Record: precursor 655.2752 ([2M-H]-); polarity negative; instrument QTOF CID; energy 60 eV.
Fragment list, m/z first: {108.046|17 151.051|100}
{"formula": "C18H20N2O4", "fragments": "151.051 C7H7N2O2-, 108.046 C6H6NO-", "rdbe": "10", "smiles": "CCC(CNC(=O)c1cccc(=O)n1C)(C(=O)O)c1ccccc1"}
